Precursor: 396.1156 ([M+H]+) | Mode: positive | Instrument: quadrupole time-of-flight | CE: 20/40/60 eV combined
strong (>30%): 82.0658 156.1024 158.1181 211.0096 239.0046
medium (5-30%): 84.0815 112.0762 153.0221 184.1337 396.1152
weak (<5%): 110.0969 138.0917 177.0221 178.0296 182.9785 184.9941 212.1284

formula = C18H22ClN3O3S
smiles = CCOC(=O)C1CCN(C(=O)C(C)Sc2nc3ccc(Cl)cc3[nH]2)CC1
name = ethyl 1-{2-[(6-chloro-1H-1,3-benzodiazol-2-yl)sulfanyl]propanoyl}piperidine-4-carboxylate
